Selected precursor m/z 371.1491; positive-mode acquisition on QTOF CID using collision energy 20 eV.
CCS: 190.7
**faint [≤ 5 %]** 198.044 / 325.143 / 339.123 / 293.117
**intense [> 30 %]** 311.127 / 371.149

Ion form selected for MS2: [M+H]+. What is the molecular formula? C16H23ClN4O4. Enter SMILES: COC(=O)C(CC(C)C)NC(=O)c1nc(N2CCOCC2)ncc1Cl. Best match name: methyl 2-{[5-chloro-2-(morpholin-4-yl)pyrimidin-4-yl]formamido}-4-methylpentanoate.
